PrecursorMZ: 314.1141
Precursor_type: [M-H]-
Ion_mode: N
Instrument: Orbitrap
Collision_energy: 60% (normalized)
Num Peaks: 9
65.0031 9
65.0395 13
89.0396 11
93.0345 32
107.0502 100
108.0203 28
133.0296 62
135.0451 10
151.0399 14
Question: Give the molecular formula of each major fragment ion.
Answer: 133.0296 C8H5O2-, 107.0502 C7H7O-, 93.0345 C6H5O-
Question: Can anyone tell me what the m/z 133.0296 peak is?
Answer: C8H5O2-
Question: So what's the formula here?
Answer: C16H17N3O4
Question: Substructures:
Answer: amide; benzene ring; pyrazole
Question: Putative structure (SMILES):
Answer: O=C(Cc1ccc2c(c1)OCO2)Nc1cnn(C2CCOC2)c1
